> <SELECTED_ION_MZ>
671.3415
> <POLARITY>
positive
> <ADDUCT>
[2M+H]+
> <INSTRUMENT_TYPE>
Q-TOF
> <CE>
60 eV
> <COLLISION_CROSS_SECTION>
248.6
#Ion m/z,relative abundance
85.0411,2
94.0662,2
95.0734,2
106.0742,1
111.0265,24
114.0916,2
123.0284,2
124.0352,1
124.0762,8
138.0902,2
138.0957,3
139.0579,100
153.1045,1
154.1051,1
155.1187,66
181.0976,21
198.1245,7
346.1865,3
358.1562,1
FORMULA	C17H25N3O2S
FRAGMENTS	198.1245 C9H16N3O2+; 181.0976 C9H13N2O2+; 155.1187 C8H15N2O+; 139.0579 C8H11S+; 124.0762 C7H10NO+; 111.0265 C6H7S+
SMILES	CCC(NC(=O)N1CCCC2C(=O)N(C)CC21)c1csc(C)c1
